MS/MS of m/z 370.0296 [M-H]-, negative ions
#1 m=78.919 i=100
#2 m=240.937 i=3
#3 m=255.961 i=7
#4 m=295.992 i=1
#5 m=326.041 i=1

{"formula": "C15H18BrNO5", "diagnostic_ions": "78.919 = bromide", "smiles": "CCOc1c(Br)cc(C(=O)N2CCC(C(=O)O)C2)cc1OC", "instrument": "Bruker timsTOF Pro 2", "collision_energy": "40 eV", "ccs": "189.3"}
